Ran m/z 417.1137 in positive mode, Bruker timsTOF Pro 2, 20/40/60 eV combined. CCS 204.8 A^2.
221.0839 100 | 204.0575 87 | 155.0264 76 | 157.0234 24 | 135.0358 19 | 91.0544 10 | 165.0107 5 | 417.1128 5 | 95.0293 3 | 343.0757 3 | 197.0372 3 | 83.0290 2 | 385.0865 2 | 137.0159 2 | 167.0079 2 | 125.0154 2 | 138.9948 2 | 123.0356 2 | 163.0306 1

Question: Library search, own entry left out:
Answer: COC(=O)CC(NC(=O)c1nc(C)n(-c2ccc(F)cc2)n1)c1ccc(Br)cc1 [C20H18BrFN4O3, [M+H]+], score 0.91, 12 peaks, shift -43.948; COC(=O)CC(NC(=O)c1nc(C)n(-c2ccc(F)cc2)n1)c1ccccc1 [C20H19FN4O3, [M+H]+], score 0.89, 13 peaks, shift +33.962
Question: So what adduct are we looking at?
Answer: [M+H]+
Question: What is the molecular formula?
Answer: C20H18ClFN4O3
Question: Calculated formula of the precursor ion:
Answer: C20H19ClFN4O3+
Question: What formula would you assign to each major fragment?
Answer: 165.0107 C9H6ClO+, 95.0293 C6H4F+, 91.0544 C7H7+
Question: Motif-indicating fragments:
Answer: 125.0154 = chlorobenzyl, 91.0544 = benzyl/tropylium
Question: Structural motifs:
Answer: ester; amide; methoxy; benzene ring; aryl fluoride; aryl chloride
Question: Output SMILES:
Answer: COC(=O)CC(NC(=O)c1nc(C)n(-c2ccc(F)cc2)n1)c1ccc(Cl)cc1
Question: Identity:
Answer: methyl 3-(4-chlorophenyl)-3-{[1-(4-fluorophenyl)-5-methyl-1H-1,2,4-triazol-3-yl]formamido}propanoate
